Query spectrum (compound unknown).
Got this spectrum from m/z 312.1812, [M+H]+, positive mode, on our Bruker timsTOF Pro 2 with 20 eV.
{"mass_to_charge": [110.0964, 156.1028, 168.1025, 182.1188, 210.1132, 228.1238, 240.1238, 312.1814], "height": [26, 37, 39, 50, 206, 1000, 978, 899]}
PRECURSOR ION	C16H26NO5+
FRAGMENTS	240.1238 C12H18NO4+; 228.1238 C11H18NO4+; 210.1132 C11H16NO3+; 182.1188 C10H16NO2+; 168.1025 C9H14NO2+; 156.1028 C8H14NO2+
FORMULA	C16H25NO5
RDBE	5
GROUPS	carboxylic acid; amide; pyrrolidine
SMILES	O=C(CCOC1CCOCC1)N1CC2CCCC2(C(=O)O)C1
NAME	(3aS,6aR)-2-[3-(oxan-4-yloxy)propanoyl]-octahydrocyclopenta[c]pyrrole-3a-carboxylic acid
